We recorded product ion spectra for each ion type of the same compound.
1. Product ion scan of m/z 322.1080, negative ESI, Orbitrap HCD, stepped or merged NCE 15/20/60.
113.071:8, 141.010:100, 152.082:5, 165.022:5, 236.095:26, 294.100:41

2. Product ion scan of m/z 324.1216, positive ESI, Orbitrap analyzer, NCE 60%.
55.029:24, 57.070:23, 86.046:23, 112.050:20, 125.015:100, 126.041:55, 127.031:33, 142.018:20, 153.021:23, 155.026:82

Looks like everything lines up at 323.1153 from 322.1080 as [M-H]-, 323.1143 from 324.1216 as [M+H]+ neutral.
1. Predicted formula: C14H18ClN5O2
2. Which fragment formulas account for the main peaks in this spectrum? from the [M-H]- precursor, 236.095 C13H10N5-
3. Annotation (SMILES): CCCCn1nnc(NC(=O)COc2ccc(Cl)cc2C)n1
4. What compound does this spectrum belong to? N-(2-butyl-2H-tetrazol-5-yl)-2-(4-chloro-2-methylphenoxy)acetamide
